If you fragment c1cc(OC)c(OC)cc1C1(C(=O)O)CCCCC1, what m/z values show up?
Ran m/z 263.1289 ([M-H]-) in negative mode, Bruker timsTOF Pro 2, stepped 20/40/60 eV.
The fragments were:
- strong [> 30 %]: 204.1153 [C13H16O2-]
- medium [5–30 %]: 116.0507 160.0520 [C10H8O2-] 188.0819 [C12H12O2-] 189.0896 [C12H13O2-] 203.1071 [C13H15O2-] 219.1404 [C14H19O2-]
- weak [≤ 5 %]: 133.0653 [C9H9O-]
